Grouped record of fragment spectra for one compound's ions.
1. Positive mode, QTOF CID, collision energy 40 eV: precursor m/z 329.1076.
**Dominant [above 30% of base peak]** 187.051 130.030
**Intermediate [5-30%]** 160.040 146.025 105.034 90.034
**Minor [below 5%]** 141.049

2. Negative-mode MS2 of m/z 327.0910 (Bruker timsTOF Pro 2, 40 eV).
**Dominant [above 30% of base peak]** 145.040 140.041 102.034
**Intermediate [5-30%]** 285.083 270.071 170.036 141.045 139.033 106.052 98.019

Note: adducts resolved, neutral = 328.1003 from 329.1076 as [M+H]+; 328.0983 from 327.0910 as [M-H]-.
What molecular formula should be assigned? C16H16N4O2S. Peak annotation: from the [M-H]- precursor, 170.036 C9H4N3O-; 145.040 C8H5N2O-; 140.041 C6H8N2S-; 139.033 C6H7N2S-; 102.034 C7H4N-. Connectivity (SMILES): CCc1nc(NC(=O)c2ccccc2-c2nnc(C)o2)sc1C. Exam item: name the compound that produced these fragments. N-(4-ethyl-5-methyl-1,3-thiazol-2-yl)-2-(5-methyl-1,3,4-oxadiazol-2-yl)benzamide.
